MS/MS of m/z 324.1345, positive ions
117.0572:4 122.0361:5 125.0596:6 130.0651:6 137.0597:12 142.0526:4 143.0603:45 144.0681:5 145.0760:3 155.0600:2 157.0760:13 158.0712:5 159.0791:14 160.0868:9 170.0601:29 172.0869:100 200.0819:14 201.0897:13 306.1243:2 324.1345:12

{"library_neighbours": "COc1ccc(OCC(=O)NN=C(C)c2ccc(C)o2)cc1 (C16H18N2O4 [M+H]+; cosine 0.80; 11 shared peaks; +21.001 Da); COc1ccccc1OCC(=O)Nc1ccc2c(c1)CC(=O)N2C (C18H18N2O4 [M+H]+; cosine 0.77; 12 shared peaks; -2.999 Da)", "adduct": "[M+H]+", "neutral_mass": "323.1270", "formula": "C18H17N3O3", "fragments": "200.0819 C11H10N3O+; 172.0869 C10H10N3+; 143.0603 C9H7N2+", "smiles": "COc1ccccc1OCC(=O)NN=Cc1c[nH]c2ccccc12", "instrument": "Orbitrap ID-X", "collision_energy": "NCE 30%"}
